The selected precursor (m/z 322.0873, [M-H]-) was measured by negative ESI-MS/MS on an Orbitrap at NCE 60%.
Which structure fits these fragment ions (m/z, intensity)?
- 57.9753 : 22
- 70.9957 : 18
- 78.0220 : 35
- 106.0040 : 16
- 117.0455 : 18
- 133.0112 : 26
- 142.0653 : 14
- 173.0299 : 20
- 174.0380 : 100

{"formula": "C15H13N7S", "smiles": "c1ccc(-c2csc(CCNc3ccc4nnnn4n3)n2)cc1"}
